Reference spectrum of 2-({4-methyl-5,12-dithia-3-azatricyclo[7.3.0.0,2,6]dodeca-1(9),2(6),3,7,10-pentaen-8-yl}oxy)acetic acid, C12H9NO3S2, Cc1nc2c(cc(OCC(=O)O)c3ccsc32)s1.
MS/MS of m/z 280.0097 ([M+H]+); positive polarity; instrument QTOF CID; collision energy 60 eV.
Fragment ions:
220.9968 (15), 219.9894 (20), 191.9942 (23), 177.9787 (21), 160.0223 (15), 151.9753 (100), 150.9675 (25), 108.0032 (52)
CCS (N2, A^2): 158.8
